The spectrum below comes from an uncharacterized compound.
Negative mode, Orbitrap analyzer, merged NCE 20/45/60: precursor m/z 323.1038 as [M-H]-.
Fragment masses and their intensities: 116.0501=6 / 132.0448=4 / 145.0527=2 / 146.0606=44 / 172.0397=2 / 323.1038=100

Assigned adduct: [M-H]-. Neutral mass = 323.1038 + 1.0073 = 324.1111 Da.
Filtering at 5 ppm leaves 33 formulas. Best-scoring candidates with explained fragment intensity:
C18H16N2O4 +0.2 ppm, 100%
C11H16N8O2S -1.9 ppm, 100%
C13H17ClN6O2 +2.9 ppm, 100%
Coverage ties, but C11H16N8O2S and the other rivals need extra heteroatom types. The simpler C18H16N2O4 is right (+0.2 ppm; RDBE 12).
Main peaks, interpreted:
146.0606 C9H8NO-, loss of C9H7NO3
132.0448 C8H6NO-, loss of C10H9NO3
116.0501 C8H6N-, loss of C10H9NO4
Fragment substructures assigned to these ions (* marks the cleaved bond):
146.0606 *Cc1noc2ccc(C)cc12
132.0448 *c1noc2ccc(C)cc12
Output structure COC(=O)c1cccc(NC(=O)Cc2noc3ccc(C)cc23)c1, formula C18H16N2O4.
